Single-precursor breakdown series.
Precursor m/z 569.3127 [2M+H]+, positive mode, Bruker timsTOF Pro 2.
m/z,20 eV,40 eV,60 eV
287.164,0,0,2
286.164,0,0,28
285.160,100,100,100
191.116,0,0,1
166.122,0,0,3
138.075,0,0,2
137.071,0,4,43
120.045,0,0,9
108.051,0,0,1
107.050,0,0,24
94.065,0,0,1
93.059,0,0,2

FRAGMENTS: 285.160 C17H21N2O2+, 137.071 C7H9N2O+, 107.050 C7H7O+
FORMULA: C17H20N2O2
SMILES: CC(CCc1ccc(O)cc1)NC(=O)Cc1cccnc1
